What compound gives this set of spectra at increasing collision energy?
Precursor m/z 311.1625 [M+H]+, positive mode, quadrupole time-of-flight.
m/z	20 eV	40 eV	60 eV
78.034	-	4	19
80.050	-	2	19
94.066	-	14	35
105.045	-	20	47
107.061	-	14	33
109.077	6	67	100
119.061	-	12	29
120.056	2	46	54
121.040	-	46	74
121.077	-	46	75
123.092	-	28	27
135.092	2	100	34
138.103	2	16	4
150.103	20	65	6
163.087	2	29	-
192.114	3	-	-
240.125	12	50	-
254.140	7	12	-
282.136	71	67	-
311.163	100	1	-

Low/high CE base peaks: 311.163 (C16H19N6O+) / 109.077 (C6H9N2+).
- Fragment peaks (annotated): 282.136 C15H16N5O+, 254.140 C14H16N5+, 240.125 C13H14N5+, 150.103 C8H12N3+, 138.103 C7H12N3+, 135.092 C8H11N2+, 123.092 C7H11N2+, 121.077 C7H9N2+
- Which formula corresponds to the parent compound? C16H18N6O
- Output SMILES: n1c(-c2ccncc2)noc1C1CNCC1c1cnn(C)c1C
- What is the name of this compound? rac-4-{5-[(3R,4S)-4-(1,5-dimethyl-1H-pyrazol-4-yl)pyrrolidin-3-yl]-1,2,4-oxadiazol-3-yl}pyridine
